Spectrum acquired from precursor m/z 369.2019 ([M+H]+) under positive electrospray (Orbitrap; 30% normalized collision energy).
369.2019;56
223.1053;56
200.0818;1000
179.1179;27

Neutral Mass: 368.1961
Formula: C19H24N6O2
Fragments: 200.0818 C11H10N3O+
Smiles: Cc1cc(C)n(-c2ccc(C(=O)N3CCC(N4CCNC4=O)CC3)cn2)n1
